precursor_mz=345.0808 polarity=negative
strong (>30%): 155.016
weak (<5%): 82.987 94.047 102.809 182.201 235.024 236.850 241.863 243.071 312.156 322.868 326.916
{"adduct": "[M-H]-", "neutral_mass": "346.0884", "candidate_formulas": "C9H17F6N2O3P (-0.1 ppm), C18H16ClFN2O2 (-1.0 ppm), C8H17ClF2N8OS (-6.3 ppm); 103 CHNOPSFCl formulas within 10 ppm", "formula": "C18H16ClFN2O2", "smiles": "COc1ccc(N(C)C(=O)Cc2c[nH]c3cc(F)ccc23)cc1Cl", "instrument": "Bruker timsTOF Pro 2", "collision_energy": "60 eV", "ccs": "194.8"}
